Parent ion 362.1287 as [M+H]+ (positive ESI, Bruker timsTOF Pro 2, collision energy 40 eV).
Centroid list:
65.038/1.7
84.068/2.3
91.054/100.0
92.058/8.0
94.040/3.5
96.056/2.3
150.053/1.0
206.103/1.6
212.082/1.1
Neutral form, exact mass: 361.1209
Parent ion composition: C16H20N5O3S+
Annotated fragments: 94.040 C4H4N3+; 91.054 C7H7+
Formula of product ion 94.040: C4H4N3+
Loss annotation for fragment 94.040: C12H16N2O3S
Which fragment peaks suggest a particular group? 91.054 = benzyl/tropylium
Molecular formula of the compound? C16H19N5O3S
How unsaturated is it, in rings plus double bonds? 10
List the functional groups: amide; sulfonamide; benzene ring; piperazine
Name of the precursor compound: 3-(4-phenylmethanesulfonylpiperazine-1-carbonyl)pyrazin-2-amine
What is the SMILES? Nc1nccnc1C(=O)N1CCN(S(=O)(=O)Cc2ccccc2)CC1
